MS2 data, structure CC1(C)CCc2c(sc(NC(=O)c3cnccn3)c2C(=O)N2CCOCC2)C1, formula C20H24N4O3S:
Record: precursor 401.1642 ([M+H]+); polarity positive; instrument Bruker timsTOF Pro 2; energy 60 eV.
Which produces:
70.065 (4, C4H8N+), 79.029 (100, C4H3N2+), 88.076 (30, C4H10NO+), 107.024 (29, C5H3N2O+), 209.064 (5), 234.059 (27, C12H12NO2S+), 258.033 (12, C12H8N3O2S+), 314.096 (29, C16H16N3O2S+)
